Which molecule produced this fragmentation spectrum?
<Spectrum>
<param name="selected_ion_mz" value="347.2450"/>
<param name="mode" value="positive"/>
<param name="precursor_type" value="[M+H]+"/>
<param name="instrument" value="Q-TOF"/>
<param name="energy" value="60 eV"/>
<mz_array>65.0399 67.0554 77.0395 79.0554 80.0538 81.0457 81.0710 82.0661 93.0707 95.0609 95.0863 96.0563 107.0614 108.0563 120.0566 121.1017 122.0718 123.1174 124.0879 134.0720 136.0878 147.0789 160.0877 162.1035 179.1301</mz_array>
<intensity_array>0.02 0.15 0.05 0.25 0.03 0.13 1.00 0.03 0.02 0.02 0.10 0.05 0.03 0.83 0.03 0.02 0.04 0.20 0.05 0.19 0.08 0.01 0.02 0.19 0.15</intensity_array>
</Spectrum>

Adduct [M+H]+ -> M = 347.2450 - 1.0073 = 346.2377 Da
The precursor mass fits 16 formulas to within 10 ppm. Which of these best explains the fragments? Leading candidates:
C16H31FN4O3 -0.9 ppm, 99%
C19H30N4O2 +2.4 ppm, 99%
C12H27FN10O +6.9 ppm, 99%
Tied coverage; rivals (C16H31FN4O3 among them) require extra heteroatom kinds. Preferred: C19H30N4O2, +2.4 ppm, RDBE 7.
Subformula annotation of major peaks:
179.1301 C9H15N4+, loss of C10H16O2
162.1035 C9H12N3+, loss of C10H19NO2
134.0720 C7H8N3+, loss of C12H23NO2
123.1174 C9H15+, loss of C10H16N4O2
108.0563 C5H6N3+, loss of C14H25NO2
81.0710 C6H9+, loss of C13H22N4O2
81.0457 C4H5N2+, loss of C15H26N2O2
79.0554 C6H7+, loss of C13H24N4O2
67.0554 C5H7+, loss of C14H24N4O2
Candidate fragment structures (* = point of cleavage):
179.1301 *NC1CCN(c2cccnn2)CC1
162.1035 *C1CCN(c2cccnn2)CC1
123.1174 *C1CCC(C(*)(C)C)CC1
81.0710 *C1CCC(*)CC1
The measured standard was 2-(4-hydroxycyclohexyl)-2-methyl-N-[1-(pyridazin-3-yl)piperidin-4-yl]propanamide (C19H30N4O2), SMILES c1ccnnc1N1CCC(NC(=O)C(C)(C)C2CCC(O)CC2)CC1.
